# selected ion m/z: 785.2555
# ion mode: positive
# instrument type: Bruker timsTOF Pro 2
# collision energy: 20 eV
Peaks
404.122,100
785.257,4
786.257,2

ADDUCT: [2M+Na]+
FORMULA: C20H19N3O5
PRECURSOR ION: C40H38N6NaO10+
FRAGMENTS: 404.122 C20H19N3NaO5+
